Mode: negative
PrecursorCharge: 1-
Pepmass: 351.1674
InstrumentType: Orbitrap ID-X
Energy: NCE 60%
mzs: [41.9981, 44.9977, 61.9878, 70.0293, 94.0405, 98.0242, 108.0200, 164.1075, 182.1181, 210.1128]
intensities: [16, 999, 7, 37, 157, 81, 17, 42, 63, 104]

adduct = [M+HCOO]-
formula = C15H22N4O3
groups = amide; lactam; alcohol; pyrazole
smiles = O=C(NC1CCC(CO)CC1)C1CC(=O)N(c2cn[nH]c2)C1
